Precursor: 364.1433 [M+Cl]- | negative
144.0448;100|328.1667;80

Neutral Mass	329.1739
Candidate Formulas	C18H23N3O3 (-0.1 ppm), C15H27ClF3NO (+1.7 ppm), C11H23N9OS (-2.2 ppm), C12H24N7O2P (+3.0 ppm); 16 CHNOPSFCl formulas within 5 ppm
Formula	C18H23N3O3
Fragments	328.1667 C18H22N3O3-, 144.0448 C9H6NO-
Groups	amide; tertiary amine; benzene ring; pyridine; morpholine
Smiles	O=C(NCCCCN1CCOCC1)c1cc(=O)c2ccccc2[nH]1
Instrument	Orbitrap ID-X
Collision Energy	merged NCE 15/20/60
